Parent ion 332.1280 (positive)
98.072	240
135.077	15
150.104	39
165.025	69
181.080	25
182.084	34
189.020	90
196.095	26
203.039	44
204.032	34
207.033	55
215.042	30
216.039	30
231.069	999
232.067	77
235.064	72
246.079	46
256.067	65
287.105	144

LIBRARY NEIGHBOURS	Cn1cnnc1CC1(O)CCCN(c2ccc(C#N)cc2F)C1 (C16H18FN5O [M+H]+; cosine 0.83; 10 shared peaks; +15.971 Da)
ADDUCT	[M+H]+
FORMULA	C16H18ClN5O
SMILES	Cn1cnnc1CC1(O)CCCN(c2ccc(C#N)c(Cl)c2)C1
INSTRUMENT	Bruker timsTOF Pro 2
COLLISION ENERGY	40 eV
CCS	187.5
